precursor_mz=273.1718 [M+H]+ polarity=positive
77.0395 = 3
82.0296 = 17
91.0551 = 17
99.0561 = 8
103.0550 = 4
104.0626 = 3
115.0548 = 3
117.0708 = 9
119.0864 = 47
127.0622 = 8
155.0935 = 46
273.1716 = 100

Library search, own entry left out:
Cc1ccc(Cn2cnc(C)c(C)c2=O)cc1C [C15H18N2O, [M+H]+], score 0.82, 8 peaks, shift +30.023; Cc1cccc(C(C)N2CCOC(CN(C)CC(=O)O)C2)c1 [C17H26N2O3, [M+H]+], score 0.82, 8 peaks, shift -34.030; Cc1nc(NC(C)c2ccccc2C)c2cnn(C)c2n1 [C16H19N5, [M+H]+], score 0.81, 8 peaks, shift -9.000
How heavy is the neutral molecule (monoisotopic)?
272.1637
Which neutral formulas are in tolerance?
C7H22ClFN8 (+1.9 ppm), C15H20N4O (+3.0 ppm), C14H24O5 (+7.9 ppm), C12H24N4OS (-9.4 ppm); 11 CHNOPSFCl formulas within 10 ppm
What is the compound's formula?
C15H20N4O
What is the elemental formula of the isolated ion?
C15H21N4O+
Structure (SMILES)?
n1ncc(C(=O)N(C)C(C)c2ccc(C)cc2)n1CC
MS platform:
Bruker timsTOF Pro 2
Which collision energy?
stepped 20/40/60 eV
CCS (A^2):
165.9
